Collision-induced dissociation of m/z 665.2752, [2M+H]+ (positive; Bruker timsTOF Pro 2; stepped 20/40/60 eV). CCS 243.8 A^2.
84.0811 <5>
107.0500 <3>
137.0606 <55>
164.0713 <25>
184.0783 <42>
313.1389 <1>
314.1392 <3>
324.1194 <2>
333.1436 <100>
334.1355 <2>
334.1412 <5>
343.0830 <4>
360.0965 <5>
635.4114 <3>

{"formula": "C15H19F3N2O3", "fragments": "84.0811 C5H10N+", "groups": "methoxy, urea, benzene ring", "smiles": "COc1ccc(OC(F)F)c(CNC(=O)NC2CCCC2F)c1", "name": "1-{[2-(difluoromethoxy)-5-methoxyphenyl]methyl}-3-[(1S,2R)-2-fluorocyclopentyl]urea"}
